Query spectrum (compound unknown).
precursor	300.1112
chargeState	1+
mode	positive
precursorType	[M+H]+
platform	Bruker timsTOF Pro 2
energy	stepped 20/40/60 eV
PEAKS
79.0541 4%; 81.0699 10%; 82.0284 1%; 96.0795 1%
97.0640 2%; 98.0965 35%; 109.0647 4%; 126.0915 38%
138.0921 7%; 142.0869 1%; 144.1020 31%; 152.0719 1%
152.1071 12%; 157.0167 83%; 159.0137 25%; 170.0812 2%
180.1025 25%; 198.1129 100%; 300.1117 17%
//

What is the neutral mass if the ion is [M+H]+? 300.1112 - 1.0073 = 299.1039 Da.
Within 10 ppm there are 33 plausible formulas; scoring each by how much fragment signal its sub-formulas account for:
C8H15F2N5O5 -0.7 ppm, 93%
C13H18ClN3O3 +0.9 ppm, 93%
C12H18N3O4P +1.4 ppm, 93%
C11H14FN5O4 +3.1 ppm, 93%
Fragments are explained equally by C13H18ClN3O3 and C8H15F2N5O5; identified formula C13H18ClN3O3 (+0.9 ppm, RDBE 6).
So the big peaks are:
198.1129 C10H16NO3+, loss of C3H3ClN2
180.1025 C10H14NO2+, loss of C3H5ClN2O
157.0167 C6H6ClN2O+, loss of C7H13NO2
152.1071 C9H14NO+, loss of C4H5ClN2O2
144.1020 C7H14NO2+, loss of C6H5ClN2O
138.0921 C8H12NO+, loss of C5H7ClN2O2
126.0915 C7H12NO+, loss of C6H7ClN2O2
98.0965 C6H12N+, loss of C7H7ClN2O3
81.0699 C6H9+, loss of C7H10ClN3O3
These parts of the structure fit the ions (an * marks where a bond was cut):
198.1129 *CCC(=O)N1CC(C(=O)O)CCC1C
180.1025 *CCC(=O)N1CC(C(*)=O)CCC1C
157.0167 *C(=O)CCn1cc(Cl)cn1
152.1071 *CCC(=O)N1CC(*)CCC1C
What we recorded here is 1-[3-(4-chloro-1H-pyrazol-1-yl)propanoyl]-6-methylpiperidine-3-carboxylic acid, with formula C13H18ClN3O3 and SMILES CC1CCC(C(=O)O)CN1C(=O)CCn1cc(Cl)cn1.
